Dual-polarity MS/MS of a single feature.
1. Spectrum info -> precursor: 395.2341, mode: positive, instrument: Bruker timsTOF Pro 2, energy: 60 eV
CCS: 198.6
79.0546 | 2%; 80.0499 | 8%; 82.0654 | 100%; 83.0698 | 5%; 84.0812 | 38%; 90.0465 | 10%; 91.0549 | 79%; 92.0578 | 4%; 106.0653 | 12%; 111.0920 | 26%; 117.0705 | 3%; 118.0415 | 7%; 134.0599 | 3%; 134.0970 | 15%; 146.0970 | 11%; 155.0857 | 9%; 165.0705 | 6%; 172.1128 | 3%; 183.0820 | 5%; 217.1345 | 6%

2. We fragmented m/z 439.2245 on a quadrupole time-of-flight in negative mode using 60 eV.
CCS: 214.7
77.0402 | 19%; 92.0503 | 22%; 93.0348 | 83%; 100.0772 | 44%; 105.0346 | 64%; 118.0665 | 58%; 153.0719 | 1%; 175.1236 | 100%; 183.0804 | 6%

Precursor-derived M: 394.2268 from 395.2341 as [M+H]+; 394.2263 from 439.2245 as [M+HCOO]-.
formula	C24H30N2O3
fragments	from the [M+H]+ precursor, 134.0970 C9H12N+, 111.0920 C6H11N2+, 91.0549 C7H7+, 84.0812 C5H10N+, 82.0654 C5H8N+
smiles	CC(C)CC(=O)N1CCC(NC(=O)C(Oc2ccccc2)c2ccccc2)CC1
name	N-[1-(3-methylbutanoyl)piperidin-4-yl]-2-phenoxy-2-phenylacetamide
